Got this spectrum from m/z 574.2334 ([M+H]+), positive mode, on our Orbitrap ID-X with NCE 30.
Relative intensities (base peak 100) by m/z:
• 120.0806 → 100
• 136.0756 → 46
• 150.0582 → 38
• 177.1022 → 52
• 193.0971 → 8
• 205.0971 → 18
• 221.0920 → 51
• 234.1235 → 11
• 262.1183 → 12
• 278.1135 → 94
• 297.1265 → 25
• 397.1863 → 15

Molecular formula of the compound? C27H35N5O7S
Groups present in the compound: carboxylic acid; amide; phenol; primary amine; thioether; benzene ring
Which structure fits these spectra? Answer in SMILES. CSCCC(NC(=O)C(Cc1ccccc1)NC(=O)CNC(=O)CNC(=O)C(N)Cc1ccc(O)cc1)C(=O)O
Identify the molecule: MET-enkephalin
